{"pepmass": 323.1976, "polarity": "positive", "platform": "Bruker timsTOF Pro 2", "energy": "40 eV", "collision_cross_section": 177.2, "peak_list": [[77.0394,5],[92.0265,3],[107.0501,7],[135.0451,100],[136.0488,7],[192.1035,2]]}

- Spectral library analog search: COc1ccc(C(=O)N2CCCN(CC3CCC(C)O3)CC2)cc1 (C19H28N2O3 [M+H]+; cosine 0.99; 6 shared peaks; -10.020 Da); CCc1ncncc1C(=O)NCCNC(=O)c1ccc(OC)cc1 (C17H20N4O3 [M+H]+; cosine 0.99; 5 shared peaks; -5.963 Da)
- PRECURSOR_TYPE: [M+H]+
- Formula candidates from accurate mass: C17H26N2O4 (+3.3 ppm), C15H28F2N2OS (+4.0 ppm), C17H26F4O (-5.1 ppm), C11H27N6O3P (+6.5 ppm), C22H26O2 (-9.2 ppm); 24 CHNOPSFCl formulas within 10 ppm
- Which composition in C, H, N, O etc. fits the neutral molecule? C17H26N2O4
- Key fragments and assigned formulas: 135.0451 C8H7O2+; 107.0501 C7H7O+; 77.0394 C6H5+
- Loss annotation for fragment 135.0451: C9H20N2O2
- Contained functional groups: amide, alcohol, methoxy, tertiary amine, benzene ring
- Resolved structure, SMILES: COCC(O)CN1CCCN(C(=O)c2ccc(OC)cc2)CC1
